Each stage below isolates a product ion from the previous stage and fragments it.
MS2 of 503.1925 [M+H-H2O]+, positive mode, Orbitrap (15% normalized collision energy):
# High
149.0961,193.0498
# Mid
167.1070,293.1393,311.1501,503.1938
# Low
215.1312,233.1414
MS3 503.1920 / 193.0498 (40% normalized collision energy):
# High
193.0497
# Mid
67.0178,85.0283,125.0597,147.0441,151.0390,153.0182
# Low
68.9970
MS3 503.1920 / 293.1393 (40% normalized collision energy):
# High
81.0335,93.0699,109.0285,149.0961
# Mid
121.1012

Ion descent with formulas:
C26H31O10+, minus C16H22O6 gives C10H9O4+
C26H31O10+, minus C10H10O5 gives C16H21O5+
Formula: C26H32O11
Smiles: Cc1cc(=O)c2c(O)cc(OC3OC(COC(=O)C4=CCC(C(C)(C)O)CC4)C(O)C(O)C3O)cc2o1
Name: cypellocarpin C
Main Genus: Eucalyptus
